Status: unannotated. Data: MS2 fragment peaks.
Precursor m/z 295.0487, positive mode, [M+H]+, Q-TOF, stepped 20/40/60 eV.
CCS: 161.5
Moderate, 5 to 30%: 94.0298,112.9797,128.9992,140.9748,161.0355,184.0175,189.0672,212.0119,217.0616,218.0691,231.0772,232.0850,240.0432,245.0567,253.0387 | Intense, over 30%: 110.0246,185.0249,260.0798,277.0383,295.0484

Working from [M+H]+: M = 295.0487 - 1.0073 = 294.0414 Da.
Taking C13H11ClN2O4 from the 70 candidates at 10 ppm (+2.3 ppm error, RDBE 9).
Peak-by-peak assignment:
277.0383 C13H10ClN2O3+, loss of water (H2O)
260.0798 C13H12N2O4+, loss of a chlorine radical (Cl)
245.0567 C12H9N2O4+, loss of CH3Cl
184.0175 C8H7ClNO2+, loss of C5H5NO2
128.9992 C8HO2+, loss of C5H11ClN2O2
110.0246 C5H4NO2+, loss of C8H8ClNO2
94.0298 C5H4NO+, loss of C8H8ClNO3
Each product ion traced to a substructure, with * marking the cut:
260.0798 *c1cc2c(cc1NC(=O)c1cc(C)on1)OCCO2
245.0567 *c1cc(C(=O)Nc2cc3c(cc2*)OCCO3)no1
184.0175 *Nc1cc2c(cc1Cl)OCCO2
110.0246 *C(=O)c1cc(C)on1
Annotated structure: N-(7-chloro-2,3-dihydro-1,4-benzodioxin-6-yl)-5-methyl-1,2-oxazole-3-carboxamide (C13H11ClN2O4), Cc1cc(C(=O)Nc2cc3c(cc2Cl)OCCO3)no1
